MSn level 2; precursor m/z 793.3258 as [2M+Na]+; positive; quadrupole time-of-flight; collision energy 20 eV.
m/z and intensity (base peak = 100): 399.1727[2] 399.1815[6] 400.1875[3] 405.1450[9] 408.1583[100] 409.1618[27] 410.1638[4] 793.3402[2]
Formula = C22H24FNO4
Fragments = 408.1583 C22H24FNNaO4+
